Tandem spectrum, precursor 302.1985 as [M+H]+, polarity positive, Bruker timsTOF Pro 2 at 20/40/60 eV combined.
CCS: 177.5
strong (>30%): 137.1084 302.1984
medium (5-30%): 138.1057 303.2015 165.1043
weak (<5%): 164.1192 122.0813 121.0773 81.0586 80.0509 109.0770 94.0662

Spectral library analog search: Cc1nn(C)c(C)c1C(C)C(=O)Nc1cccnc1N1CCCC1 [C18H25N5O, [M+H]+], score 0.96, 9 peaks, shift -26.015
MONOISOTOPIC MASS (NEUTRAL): 301.1903
Formula: C16H23N5O
Which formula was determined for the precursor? C16H24N5O+
Main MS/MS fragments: 165.1043 C9H13N2O+, 164.1192 C9H14N3+, 137.1084 C8H13N2+, 121.0773 C7H9N2+
Total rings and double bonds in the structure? 8
Putative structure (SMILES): N(C(=O)C(C)c1c(C)nn(C)c1C)c1ccc(N(C)C)cn1
Proper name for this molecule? N-[5-(dimethylamino)pyridin-2-yl]-2-(1,3,5-trimethyl-1H-pyrazol-4-yl)propanamide
